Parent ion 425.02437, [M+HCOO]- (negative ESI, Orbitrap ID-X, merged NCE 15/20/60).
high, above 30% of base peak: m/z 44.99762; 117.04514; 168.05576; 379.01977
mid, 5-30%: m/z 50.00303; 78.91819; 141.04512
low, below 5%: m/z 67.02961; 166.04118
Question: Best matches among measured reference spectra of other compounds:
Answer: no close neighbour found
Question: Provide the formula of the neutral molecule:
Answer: C18H13BrN4O
Question: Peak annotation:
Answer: 379.01977 C18H12BrN4O-, 168.05576 C10H6N3-, 50.00303 C3N-
Question: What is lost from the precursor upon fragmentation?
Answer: CH2O2 (formic acid from the adduct) to 379.01977
Question: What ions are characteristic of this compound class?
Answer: 78.91819 = bromide
Question: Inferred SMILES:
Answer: Cc1cc(NC(=O)c2cn(-c3ccc(C#N)cc3)cn2)ccc1Br
